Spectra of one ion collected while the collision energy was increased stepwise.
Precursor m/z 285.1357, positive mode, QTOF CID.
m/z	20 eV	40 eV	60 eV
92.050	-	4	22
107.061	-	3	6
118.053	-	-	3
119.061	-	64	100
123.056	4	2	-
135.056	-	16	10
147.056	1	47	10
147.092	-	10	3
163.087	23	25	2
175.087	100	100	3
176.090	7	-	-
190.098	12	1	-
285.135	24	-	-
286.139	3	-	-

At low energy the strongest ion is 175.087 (C10H11N2O+), but at high energy 119.061 (C7H7N2+) outgrows it.
- Adduct: [M+H]+
- Formula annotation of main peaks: 175.087 C10H11N2O+; 163.087 C9H11N2O+; 147.056 C8H7N2O+; 135.056 C7H7N2O+; 119.061 C7H7N2+
- Best-fit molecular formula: C15H16N4O2
- What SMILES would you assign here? C1CC1c1noc(Cn2c(=O)n(CC)c3ccccc32)n1
